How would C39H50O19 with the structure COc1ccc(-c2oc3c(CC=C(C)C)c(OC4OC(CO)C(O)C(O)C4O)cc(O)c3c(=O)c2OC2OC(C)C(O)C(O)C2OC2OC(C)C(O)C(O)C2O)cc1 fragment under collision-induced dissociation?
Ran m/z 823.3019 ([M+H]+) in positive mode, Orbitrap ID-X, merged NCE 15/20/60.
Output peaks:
30-100%	85.0280 [C4H5O2+], 313.0709, 369.1333 [C21H21O6+]
5-30%	57.0331 [C3H5O+], 71.0487 [C4H7O+], 83.0487 [C5H7O+], 111.0438 [C6H7O2+], 129.0542 [C6H9O3+], 239.0923 [C12H15O5+], 531.1864 [C27H31O11+]
